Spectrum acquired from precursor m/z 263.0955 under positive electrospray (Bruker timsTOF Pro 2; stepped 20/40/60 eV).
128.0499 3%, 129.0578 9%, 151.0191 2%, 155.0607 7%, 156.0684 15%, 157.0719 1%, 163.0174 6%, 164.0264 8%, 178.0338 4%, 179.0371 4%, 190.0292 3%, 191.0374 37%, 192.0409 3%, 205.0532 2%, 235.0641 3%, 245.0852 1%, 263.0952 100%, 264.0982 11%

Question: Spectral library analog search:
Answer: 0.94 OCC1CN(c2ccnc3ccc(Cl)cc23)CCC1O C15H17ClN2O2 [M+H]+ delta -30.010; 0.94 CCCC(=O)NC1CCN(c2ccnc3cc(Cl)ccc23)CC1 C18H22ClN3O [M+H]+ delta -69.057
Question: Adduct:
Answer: [M+H]+
Question: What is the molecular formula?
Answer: C14H15ClN2O
Question: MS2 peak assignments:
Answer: 191.0374 C10H8ClN2+; 164.0264 C9H7ClN+; 156.0684 C10H8N2+; 155.0607 C10H7N2+; 129.0578 C9H7N+
Question: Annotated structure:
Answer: OC1CCN(c2ccnc3cc(Cl)ccc23)CC1
